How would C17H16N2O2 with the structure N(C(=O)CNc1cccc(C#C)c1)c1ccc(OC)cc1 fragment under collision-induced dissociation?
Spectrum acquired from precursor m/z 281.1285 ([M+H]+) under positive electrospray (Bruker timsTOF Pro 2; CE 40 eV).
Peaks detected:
strong (above 30% of base peak): 130.066 | medium (5-30%): 77.039; 101.039; 102.047; 103.055; 124.076 | weak (below 5%): 93.058
CCS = 172.2
